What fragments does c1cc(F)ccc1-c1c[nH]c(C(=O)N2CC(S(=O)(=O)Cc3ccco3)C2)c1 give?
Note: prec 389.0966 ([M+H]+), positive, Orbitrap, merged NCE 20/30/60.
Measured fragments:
strong (>30%): 81.033 188.050 202.053
medium (5-30%): 53.039 133.045 160.056
weak (<5%): 91.054 120.057 121.064 268.076 389.094
